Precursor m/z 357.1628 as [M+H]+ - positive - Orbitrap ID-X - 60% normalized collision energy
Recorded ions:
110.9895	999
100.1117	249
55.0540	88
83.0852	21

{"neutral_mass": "356.1558", "fragments": "110.9895 C5H3OS+; 100.1117 C6H14N+; 55.0540 C4H7+", "formula": "C20H24N2O2S", "smiles": "CC(C)C1CN(C(=O)C(Cc2ccccc2)NC(=O)c2cccs2)C1"}
